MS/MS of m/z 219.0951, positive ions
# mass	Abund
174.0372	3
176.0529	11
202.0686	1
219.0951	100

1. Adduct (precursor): [M+H]+
2. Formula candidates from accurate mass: C6H13F3N2O3 (0.0 ppm), C12H14N2S (+0.2 ppm), C11H16ClFO (+2.1 ppm); 5 CHNOPSFCl formulas within 5 ppm
3. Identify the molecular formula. C12H14N2S
4. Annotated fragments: 176.0529 C10H10NS+
5. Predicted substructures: secondary amine; aniline nitrogen; benzene ring; piperazine; thiophene
6. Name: 1-(Benzo[b]thiophen-4-yl)piperazine
7. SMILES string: c1cc(N2CCNCC2)c2ccsc2c1
8. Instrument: Orbitrap ID-X
9. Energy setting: NCE 20%
